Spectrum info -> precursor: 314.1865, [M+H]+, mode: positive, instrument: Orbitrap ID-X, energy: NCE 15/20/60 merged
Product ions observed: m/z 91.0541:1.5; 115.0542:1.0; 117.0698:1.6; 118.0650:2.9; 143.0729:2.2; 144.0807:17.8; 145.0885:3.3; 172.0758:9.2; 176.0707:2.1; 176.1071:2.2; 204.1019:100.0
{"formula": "C18H23N3O2", "groups": "amide; methoxy; aniline nitrogen; benzene ring; pyrrolidine", "smiles": "COC1CCN(c2ccc(C(=O)NCCn3cccc3)cc2)C1"}
